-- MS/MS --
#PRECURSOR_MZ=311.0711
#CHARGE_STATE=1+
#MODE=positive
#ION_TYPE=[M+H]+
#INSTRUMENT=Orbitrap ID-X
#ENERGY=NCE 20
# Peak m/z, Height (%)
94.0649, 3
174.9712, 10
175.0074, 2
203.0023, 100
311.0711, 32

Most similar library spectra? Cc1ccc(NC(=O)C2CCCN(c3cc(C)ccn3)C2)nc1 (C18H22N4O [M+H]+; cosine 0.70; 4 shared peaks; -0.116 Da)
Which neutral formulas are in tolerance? C16H13F3OS (-0.3 ppm), C15H16Cl2N2O (-0.5 ppm), C8H15ClF4N4S (-1.2 ppm); 39 CHNOPSFCl formulas within 5 ppm
What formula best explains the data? C15H16Cl2N2O
Anyone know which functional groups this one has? secondary amine; benzene ring; pyridine; aryl chloride
Propose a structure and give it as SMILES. CCOc1c(Cl)cc(Cl)cc1CNCc1cccnc1
